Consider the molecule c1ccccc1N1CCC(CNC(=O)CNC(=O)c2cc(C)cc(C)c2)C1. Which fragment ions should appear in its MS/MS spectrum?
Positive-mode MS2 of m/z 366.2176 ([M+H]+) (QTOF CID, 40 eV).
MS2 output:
79.0542/0.020 [C6H7+],105.0701/0.228 [C8H9+],133.0653/1.000 [C9H9O+],158.0968/0.039 [C11H12N+],160.1128/0.112 [C11H14N+],177.1393/0.058 [C11H17N2+]
CCS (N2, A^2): 186.0
